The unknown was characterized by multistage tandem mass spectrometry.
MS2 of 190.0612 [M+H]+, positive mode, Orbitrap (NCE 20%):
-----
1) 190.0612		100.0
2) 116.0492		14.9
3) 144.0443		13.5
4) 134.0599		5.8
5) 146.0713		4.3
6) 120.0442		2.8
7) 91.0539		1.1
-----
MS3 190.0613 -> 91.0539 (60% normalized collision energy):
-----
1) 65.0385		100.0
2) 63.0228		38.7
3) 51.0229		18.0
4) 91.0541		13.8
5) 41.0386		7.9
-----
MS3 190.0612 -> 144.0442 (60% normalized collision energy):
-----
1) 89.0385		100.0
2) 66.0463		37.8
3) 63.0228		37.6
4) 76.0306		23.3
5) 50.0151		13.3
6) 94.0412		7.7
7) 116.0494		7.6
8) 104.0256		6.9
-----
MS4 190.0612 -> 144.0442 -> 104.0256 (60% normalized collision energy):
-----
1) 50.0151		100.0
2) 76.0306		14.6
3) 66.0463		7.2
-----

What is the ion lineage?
C9H8N3O2+ -(H2N2O)-> C9H6NO+ -(C2H2N)-> C7H4O+
Question: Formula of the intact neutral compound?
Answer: C9H7N3O2
Question: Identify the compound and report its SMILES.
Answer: O=C(O)c1ccccc1-n1ccnn1
Question: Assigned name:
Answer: 2-(1H-1,2,3-TRIAZOL-1-YL)BENZOIC ACID
